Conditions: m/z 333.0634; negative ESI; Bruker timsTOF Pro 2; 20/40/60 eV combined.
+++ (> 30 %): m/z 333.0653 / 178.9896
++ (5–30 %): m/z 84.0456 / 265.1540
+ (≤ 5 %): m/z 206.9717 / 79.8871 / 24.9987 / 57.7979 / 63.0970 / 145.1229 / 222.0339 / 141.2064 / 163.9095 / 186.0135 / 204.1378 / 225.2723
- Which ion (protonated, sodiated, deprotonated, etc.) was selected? [M-H]-
- exact_mass_neutral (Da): 334.0696
- From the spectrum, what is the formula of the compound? C14H14ClF3N2O2
- Annotate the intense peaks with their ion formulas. 84.0456 C4H6NO-
- Groups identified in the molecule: amide; benzene ring; trifluoromethyl; aryl chloride
- Structural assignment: O=C(NCCNC(=O)C1CC1)c1cc(Cl)cc(C(F)(F)F)c1
- Name: 3-chloro-N-[2-(cyclopropylformamido)ethyl]-5-(trifluoromethyl)benzamide
